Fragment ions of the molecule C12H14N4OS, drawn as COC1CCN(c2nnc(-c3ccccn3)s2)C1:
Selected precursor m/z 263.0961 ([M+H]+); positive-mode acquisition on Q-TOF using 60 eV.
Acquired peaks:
mz	I(rel)
71.9908	81
76.0186	60
77.0266	276
78.0344	556
86.0062	65
99.0017	36
103.0292	24
104.0377	1000
116.0170	56
122.0066	116
162.0127	40
203.0389	38
CCS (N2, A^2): 155.3
